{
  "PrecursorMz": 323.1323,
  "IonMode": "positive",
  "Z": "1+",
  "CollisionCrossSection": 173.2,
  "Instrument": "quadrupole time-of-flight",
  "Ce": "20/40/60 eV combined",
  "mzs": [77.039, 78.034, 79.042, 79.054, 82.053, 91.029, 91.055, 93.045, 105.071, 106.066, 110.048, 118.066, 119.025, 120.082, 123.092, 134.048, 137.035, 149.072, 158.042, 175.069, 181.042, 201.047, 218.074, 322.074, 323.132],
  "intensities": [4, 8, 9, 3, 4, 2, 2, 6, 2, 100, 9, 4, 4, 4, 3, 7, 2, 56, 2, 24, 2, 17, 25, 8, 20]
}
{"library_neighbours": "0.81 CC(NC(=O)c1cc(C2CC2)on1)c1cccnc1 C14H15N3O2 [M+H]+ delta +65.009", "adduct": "[M+H]+", "formula": "C15H16F2N4O2", "groups": "urea; pyridine", "smiles": "CC(NC(=O)Nc1cccc(OCC(F)F)n1)c1cccnc1"}
